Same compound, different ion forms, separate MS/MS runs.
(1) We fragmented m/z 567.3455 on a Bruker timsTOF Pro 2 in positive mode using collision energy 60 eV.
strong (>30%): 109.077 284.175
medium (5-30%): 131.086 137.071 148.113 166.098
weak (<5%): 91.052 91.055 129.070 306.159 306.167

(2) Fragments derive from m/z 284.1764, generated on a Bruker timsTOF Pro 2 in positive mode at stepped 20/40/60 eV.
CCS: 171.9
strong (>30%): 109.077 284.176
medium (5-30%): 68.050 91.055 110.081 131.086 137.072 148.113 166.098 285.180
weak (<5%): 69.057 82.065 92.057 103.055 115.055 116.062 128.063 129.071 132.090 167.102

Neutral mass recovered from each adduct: 283.1691 from 567.3455 as [2M+H]+, 283.1691 from 284.1764 as [M+H]+.
FORMULA: C17H21N3O
FRAGMENTS: from the [M+H]+ precursor, 166.098 C8H12N3O+; 137.072 C7H9N2O+; 131.086 C10H11+; 109.077 C6H9N2+; 91.055 C7H7+
SMILES: Cc1n[nH]c(C)c1CC(=O)N1CCC1Cc1ccccc1
